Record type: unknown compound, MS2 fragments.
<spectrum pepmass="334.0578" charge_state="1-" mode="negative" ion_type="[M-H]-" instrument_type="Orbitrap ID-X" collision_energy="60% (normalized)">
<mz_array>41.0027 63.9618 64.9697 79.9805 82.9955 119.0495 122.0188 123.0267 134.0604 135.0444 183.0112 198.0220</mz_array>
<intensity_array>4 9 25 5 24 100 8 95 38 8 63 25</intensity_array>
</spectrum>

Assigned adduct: [M-H]-. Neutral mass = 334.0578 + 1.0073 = 335.0651 Da.
Even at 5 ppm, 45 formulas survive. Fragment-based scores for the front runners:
C16H17NO3S2 +0.3 ppm, 100%
C13H18FNO4S2 -3.1 ppm, 100%
C13H15F2NO5S +3.5 ppm, 100%
Fragment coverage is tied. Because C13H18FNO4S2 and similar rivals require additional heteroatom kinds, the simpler C16H17NO3S2 is chosen (+0.3 ppm; RDBE 9).
Fragment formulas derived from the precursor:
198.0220 C8H8NO3S-, loss of C8H8S
183.0112 C8H7O3S-, loss of C8H9NS
123.0267 C7H7S-, loss of C9H9NO3S
122.0188 C7H6S-, loss of C9H10NO3S
119.0495 C8H7O-, loss of C8H9NO2S2
82.9955 C4H3S-, loss of C12H13NO3S
79.9805 H2NO2S-, loss of C16H14OS
64.9697 HO2S-, loss of C16H15NOS
63.9618 O2S-, loss of C16H16NOS
Solution: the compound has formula C16H17NO3S2 and SMILES CC(=O)c1cccc(S(=O)(=O)NCC2(c3cccs3)CC2)c1.
